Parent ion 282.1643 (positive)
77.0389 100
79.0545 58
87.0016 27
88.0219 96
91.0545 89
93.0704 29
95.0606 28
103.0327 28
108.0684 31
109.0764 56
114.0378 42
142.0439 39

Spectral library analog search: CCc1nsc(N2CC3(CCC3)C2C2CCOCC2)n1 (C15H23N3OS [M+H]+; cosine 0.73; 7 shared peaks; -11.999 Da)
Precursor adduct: [M+H]+
Exact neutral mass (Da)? 281.1562
Top-ranked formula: C14H23N3OS
Which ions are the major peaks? 142.0439 C5H8N3S+, 93.0704 C7H9+, 91.0545 C7H7+, 87.0016 C2H3N2S+, 79.0545 C6H7+, 77.0389 C6H5+
Candidate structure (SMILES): C1CC(O)C(C2CCCCN2c2nc(CC)ns2)C1
Instrument: Bruker timsTOF Pro 2
CE: 60 eV
CCS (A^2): 163.3
